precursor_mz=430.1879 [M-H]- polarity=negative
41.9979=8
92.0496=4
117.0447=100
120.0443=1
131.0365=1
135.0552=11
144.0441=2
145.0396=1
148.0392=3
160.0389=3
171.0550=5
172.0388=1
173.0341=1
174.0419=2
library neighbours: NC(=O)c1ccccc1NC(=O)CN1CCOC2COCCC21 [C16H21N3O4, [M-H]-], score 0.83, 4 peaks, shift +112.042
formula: C24H25N5O3
smiles: N#Cc1ccc(CN2CCC(NC(=O)CC3NC(=O)c4ccccc4NC3=O)CC2)cc1
instrument: Orbitrap ID-X
collision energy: NCE 60
